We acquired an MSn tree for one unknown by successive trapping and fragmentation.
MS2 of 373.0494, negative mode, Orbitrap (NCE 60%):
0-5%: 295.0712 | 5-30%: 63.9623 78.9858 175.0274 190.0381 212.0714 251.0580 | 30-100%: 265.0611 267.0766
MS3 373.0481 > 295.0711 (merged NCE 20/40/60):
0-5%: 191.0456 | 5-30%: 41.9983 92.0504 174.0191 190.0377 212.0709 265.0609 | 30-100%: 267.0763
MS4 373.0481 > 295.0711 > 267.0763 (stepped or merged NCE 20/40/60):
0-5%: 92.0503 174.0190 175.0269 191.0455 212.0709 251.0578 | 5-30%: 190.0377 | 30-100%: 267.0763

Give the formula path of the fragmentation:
C17H13N2O6S- -(CH2O2S)-> C16H11N2O4- -(CO)-> C15H11N2O3-
Q: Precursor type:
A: [M-H]-
Q: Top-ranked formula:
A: C17H14N2O6S
Q: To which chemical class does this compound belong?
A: Benzopyrans / 1-benzopyrans
Q: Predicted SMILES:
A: CS(=O)(=O)Nc1cc2occ(NC=O)c(=O)c2cc1Oc1ccccc1
Q: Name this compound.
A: Iguratimod
